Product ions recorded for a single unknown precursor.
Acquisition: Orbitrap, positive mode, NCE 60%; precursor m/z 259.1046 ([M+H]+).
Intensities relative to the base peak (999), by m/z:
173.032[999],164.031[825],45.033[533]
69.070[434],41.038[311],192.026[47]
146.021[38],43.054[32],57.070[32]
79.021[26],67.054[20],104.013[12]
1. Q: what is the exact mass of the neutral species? 258.0980
2. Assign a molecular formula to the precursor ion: C12H14F3N2O+
3. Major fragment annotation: 173.032 C7H4F3N2+; 69.070 C5H9+; 45.033 C2H5O+
4. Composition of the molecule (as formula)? C12H13F3N2O
5. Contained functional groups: pyridine; trifluoromethyl
6. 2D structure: CC(C)C1COC(c2ccc(C(F)(F)F)cn2)=N1
